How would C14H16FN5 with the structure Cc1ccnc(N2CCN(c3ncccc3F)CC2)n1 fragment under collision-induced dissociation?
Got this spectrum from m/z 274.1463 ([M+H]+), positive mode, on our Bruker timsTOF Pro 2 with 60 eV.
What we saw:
strong (>30%): 93.0451 [C5H5N2+] 96.0250 [C5H3FN+] 112.0563 113.0520 [C5H6FN2+] 136.0879 [C7H10N3+] 139.0675 [C7H8FN2+]
medium (5-30%): 76.0188 [C5H2N+] 119.0610 [C7H7N2+]
